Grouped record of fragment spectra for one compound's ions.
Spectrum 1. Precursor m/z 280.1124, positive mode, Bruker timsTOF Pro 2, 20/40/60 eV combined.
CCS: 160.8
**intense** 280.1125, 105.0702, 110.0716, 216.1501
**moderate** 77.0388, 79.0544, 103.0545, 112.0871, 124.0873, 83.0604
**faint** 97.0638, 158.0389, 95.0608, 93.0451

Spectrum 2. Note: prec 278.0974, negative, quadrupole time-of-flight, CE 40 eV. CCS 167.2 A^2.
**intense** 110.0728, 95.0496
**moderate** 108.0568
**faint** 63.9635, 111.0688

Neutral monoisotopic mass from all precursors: 279.1051 from 280.1124 as [M+H]+, 279.1047 from 278.0974 as [M-H]-.
- What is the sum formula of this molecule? C13H17N3O2S
- What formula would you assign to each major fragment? from the [M-H]- precursor, 110.0728 C5H8N3-, 108.0568 C5H6N3-
- What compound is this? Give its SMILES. Cc1cc(NS(=O)(=O)CCc2ccccc2)n(C)n1
